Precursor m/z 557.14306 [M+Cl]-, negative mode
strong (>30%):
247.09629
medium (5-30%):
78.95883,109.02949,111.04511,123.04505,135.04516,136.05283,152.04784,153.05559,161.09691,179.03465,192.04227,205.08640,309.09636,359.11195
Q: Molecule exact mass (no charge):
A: 522.1737
Q: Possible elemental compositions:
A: C25H30O12 (-0.1 ppm), C15H27F5N10OS2 (+1.1 ppm), C25H34Cl2F2O5 (-2.8 ppm); 245 CHNOPSFCl formulas within 5 ppm
Q: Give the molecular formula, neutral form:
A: C25H30O12
Q: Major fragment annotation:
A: 309.09636 C15H17O7-, 192.04227 C10H8O4-, 179.03465 C9H7O4-, 153.05559 C8H9O3-, 152.04784 C8H8O3-, 136.05283 C8H8O2-, 111.04511 C6H7O2-, 109.02949 C6H5O2-
Q: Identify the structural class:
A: Phenylpropanoids and polyketides / Tannins
Q: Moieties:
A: ester, alcohol, methoxy, glycoside, benzene ring
Q: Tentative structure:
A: OC1C(O)C(CO)OC(Oc2cc(OC(=O)c3c(C)cc(OC)cc3OC)cc(C)c2C(=O)OC)C1O
Q: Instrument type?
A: Orbitrap ID-X, MSn scans merged into one pseudo-MS2
Q: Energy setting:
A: NCE 20/30/40/60 merged
